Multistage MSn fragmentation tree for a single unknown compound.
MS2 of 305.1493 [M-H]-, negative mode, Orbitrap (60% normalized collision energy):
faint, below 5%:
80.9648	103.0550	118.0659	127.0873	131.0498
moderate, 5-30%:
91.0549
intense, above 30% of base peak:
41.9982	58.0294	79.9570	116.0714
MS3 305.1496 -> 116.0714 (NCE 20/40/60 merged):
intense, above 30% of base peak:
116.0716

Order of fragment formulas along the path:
C16H21N2O4- -(C11H11NO2)-> C5H10NO2-
- Predicted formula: C16H22N2O4
- Into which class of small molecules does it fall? Carboxylic acids and derivatives / Amino acids, peptides, and analogues
- SMILES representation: CC(=O)NC(Cc1ccccc1)C(=O)NC(C(=O)O)C(C)C
- Identified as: acetyl-phenylalanylvaline
